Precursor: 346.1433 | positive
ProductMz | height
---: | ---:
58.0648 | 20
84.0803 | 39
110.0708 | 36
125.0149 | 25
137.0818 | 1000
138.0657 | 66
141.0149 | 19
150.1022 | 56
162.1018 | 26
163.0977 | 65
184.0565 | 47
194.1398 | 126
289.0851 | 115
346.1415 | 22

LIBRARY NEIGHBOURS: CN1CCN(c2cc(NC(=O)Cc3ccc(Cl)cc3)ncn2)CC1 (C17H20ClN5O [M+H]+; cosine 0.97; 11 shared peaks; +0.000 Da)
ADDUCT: [M+H]+
FORMULA: C22H19NO3
SMILES: CCOc1ccccc1NC(=O)c1ccccc1C(=O)c1ccccc1
NAME: 2-benzoyl-N-(2-ethoxyphenyl)benzamide
INSTRUMENT: Orbitrap ID-X
COLLISION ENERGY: NCE 45%
